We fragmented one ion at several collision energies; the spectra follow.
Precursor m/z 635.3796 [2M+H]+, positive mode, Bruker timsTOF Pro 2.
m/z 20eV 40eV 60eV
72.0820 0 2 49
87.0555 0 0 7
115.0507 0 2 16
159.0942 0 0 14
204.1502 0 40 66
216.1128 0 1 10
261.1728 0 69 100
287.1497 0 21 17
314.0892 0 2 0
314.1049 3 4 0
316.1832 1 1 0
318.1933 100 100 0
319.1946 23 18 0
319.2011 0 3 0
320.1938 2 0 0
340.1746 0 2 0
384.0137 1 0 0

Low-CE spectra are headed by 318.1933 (C16H24N5O2+); high-CE spectra are headed by 261.1728 (C14H21N4O+).
1. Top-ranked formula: C16H23N5O2
2. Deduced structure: CNC(=O)NCC(=O)Nc1ccc2ccn(CCN(C)C)c2c1
